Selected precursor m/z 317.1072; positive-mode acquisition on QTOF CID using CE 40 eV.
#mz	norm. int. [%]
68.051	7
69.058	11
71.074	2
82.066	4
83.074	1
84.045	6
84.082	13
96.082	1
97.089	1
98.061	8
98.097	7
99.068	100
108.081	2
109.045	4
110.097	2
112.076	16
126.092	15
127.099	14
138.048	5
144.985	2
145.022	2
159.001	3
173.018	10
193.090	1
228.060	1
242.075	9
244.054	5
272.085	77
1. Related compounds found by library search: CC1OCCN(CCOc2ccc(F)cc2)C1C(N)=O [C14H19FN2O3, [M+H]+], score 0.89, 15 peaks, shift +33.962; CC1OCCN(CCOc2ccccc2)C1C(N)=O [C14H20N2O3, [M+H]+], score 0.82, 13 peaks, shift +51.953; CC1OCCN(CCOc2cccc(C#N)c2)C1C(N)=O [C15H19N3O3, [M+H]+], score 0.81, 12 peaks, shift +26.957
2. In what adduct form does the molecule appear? [M+H]+
3. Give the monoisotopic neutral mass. 316.0990
4. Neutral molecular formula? C14H18ClFN2O3
5. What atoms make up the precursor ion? C14H19ClFN2O3+
6. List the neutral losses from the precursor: CH3NO (formamide (or NH3 + CO)) to 272.085
7. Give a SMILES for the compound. C(CN1CCOC(C)C1C(N)=O)Oc1ccc(F)cc1Cl
